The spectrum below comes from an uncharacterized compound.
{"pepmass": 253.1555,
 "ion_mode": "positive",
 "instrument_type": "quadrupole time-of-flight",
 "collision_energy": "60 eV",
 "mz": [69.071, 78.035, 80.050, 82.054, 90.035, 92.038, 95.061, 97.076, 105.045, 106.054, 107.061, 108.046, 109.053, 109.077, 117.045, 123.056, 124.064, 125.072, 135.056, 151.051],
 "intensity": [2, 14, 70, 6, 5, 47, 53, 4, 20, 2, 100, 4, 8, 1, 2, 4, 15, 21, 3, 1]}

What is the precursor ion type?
[M+H]+
Monoisotopic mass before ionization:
252.1474
Parent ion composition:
C13H21N2O3+
Top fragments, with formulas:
125.072 C6H9N2O+; 124.064 C6H8N2O+; 107.061 C6H7N2+; 105.045 C6H5N2+; 95.061 C5H7N2+; 92.038 C5H4N2+; 80.050 C5H6N+; 78.035 C5H4N+
What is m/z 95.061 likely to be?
C5H7N2+
What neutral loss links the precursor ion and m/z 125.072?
C7H12O2
Empirical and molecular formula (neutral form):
C13H20N2O3
How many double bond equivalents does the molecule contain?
5
What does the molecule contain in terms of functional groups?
amide, phenol, methoxy, pyridine
Canonical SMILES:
CCC(C)C(OC)C(=O)Nc1ccc(C)nc1O
